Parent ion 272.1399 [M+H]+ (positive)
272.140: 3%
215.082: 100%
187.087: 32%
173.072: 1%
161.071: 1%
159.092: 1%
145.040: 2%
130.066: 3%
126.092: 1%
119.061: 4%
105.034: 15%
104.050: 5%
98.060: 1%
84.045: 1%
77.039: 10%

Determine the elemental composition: C15H17N3O2. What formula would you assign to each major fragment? 215.082 C12H11N2O2+; 187.087 C11H11N2O+; 119.061 C7H7N2+; 77.039 C6H5+. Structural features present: amide; benzene ring. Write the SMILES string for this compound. O=C(CCCc1nnc(-c2ccccc2)o1)N1CCC1. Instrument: Bruker timsTOF Pro 2. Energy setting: 20/40/60 eV combined. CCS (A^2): 165.1.
